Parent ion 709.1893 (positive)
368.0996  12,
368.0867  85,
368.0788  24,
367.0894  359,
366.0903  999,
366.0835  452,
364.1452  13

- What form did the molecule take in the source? [2M+Na]+
- What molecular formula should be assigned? C17H17N3O3S
- Instrument: Bruker timsTOF Pro 2
- Collision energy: 20 eV
- CCS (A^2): 261.5
